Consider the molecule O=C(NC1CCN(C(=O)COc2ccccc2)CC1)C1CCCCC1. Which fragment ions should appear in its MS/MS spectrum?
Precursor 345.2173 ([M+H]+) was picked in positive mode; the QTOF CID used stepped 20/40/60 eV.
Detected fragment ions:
235.145 (100), 345.218 (41), 83.086 (35), 107.050 (17), 218.118 (16), 77.039 (14), 190.123 (8), 84.083 (8), 79.054 (6), 82.065 (5), 83.073 (5), 164.071 (4), 125.084 (3), 96.081 (3)
Collision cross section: 187.0
